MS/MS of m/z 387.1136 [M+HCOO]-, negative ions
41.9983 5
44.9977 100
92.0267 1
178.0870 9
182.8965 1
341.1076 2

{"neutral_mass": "342.1150", "candidate_formulas": "C18H24Cl2O2 (+0.2 ppm), C11H17F3N4O5 (+0.9 ppm), C17H18N4O2S (+1.0 ppm), C8H18F4N4O6 (-2.5 ppm), C12H19ClN8S (+3.5 ppm); 35 CHNOPSFCl formulas within 5 ppm", "formula": "C17H18N4O2S", "name": "4-(propan-2-yloxy)-N-{[1-(thiophen-3-yl)-1H-1,2,3-triazol-4-yl]methyl}benzamide", "smiles": "CC(C)Oc1ccc(C(=O)NCc2cn(-c3ccsc3)nn2)cc1", "instrument": "Orbitrap ID-X, MSn scans merged into one pseudo-MS2", "collision_energy": "NCE 15/20/40/60 merged"}
